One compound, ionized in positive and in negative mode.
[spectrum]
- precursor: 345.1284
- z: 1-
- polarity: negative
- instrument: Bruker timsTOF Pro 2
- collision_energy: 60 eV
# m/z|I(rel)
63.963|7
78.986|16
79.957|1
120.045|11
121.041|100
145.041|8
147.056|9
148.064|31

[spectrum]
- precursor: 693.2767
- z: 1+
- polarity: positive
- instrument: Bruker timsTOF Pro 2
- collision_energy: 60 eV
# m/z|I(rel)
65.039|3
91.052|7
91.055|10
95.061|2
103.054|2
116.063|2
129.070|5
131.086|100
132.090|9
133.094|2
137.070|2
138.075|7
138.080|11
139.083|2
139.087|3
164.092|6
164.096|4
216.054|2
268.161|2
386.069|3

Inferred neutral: 346.1357 from 345.1284 as [M-H]-; 346.1347 from 693.2767 as [2M+H]+
formula: C18H22N2O3S
fragments: from the [2M+H]+ precursor, 164.096 C9H12N2O+; 138.080 C7H10N2O+; 131.086 C10H11+; 129.070 C10H9+; 91.055 C7H7+
smiles: COc1cc(NC2CC(c3ccccc3)C2)ccc1NS(C)(=O)=O
name: N-{2-methoxy-4-[(3-phenylcyclobutyl)amino]phenyl}methanesulfonamide
